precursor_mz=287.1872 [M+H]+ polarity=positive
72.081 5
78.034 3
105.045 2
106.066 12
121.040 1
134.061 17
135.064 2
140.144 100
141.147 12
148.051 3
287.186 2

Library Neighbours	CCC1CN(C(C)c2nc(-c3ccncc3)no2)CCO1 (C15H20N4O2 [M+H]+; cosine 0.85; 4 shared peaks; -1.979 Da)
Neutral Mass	286.1794
Candidate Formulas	C16H22N4O (+2.0 ppm), C13H23FN4O2 (-2.0 ppm), C15H26O5 (+6.6 ppm); 11 CHNOPSFCl formulas within 10 ppm
Formula	C16H22N4O
Smiles	CCC1CCCN(C(C)c2nc(-c3ccncc3)no2)C1
Name	4-{5-[1-(3-ethylpiperidin-1-yl)ethyl]-1,2,4-oxadiazol-3-yl}pyridine
Instrument	Bruker timsTOF Pro 2
Collision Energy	stepped 20/40/60 eV
Ccs	173.3
